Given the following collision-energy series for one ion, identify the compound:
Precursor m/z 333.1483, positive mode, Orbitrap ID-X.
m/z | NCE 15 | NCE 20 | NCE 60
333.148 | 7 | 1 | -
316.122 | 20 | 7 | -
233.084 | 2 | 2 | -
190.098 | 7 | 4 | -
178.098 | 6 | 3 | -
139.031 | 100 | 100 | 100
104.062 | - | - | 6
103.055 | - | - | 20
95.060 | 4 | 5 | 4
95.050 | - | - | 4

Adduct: [M+H]+
Formula: C17H21ClN4O
Smiles: n1(C)nccc1C1NC(=O)CCC1NCc1ccc(Cl)cc1C
